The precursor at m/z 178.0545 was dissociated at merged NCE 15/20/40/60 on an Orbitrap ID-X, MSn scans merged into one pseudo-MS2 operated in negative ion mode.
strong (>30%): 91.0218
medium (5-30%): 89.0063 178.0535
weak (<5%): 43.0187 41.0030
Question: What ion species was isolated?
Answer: [M-H]-
Question: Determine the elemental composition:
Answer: C6H13NO3S
Question: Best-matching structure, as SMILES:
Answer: NC(CSCCCO)C(=O)O
Question: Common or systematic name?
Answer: Fudosteine
